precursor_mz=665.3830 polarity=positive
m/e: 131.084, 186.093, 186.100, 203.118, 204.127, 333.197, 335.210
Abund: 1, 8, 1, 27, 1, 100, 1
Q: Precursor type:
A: [2M+H]+
Q: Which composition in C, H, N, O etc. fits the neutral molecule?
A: C22H24N2O
Q: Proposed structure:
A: c1ccc2[nH]cc(CCCC(=O)NC3CCCc4ccccc43)c2c1
Q: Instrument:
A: Bruker timsTOF Pro 2
Q: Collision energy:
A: 20 eV
Q: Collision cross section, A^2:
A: 263.6
